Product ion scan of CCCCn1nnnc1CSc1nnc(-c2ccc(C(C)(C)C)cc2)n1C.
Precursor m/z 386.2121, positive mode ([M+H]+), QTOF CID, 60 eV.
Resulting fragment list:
<pre>
(144.081, 94)
(145.089, 62)
(160.112, 63)
(174.128, 64)
(232.091, 70) = C12H14N3S+
(233.097, 46) = C12H15N3S+
(246.106, 100) = C13H16N3S+
(247.113, 65) = C13H17N3S+
</pre>
Collision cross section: 209.2
